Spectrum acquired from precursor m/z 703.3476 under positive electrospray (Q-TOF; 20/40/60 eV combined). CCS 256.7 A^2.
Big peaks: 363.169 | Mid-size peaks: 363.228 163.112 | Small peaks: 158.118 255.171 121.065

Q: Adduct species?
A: [2M+Na]+
Q: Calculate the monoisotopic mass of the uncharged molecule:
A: 340.1787
Q: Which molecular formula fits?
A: C20H24N2O3
Q: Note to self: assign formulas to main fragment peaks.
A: 363.169 C20H24N2NaO3+
Q: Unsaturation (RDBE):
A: 10
Q: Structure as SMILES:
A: N(C)(C)C(=O)c1ccc(C)c(OCC(=O)Nc2ccc(C)c(C)c2)c1
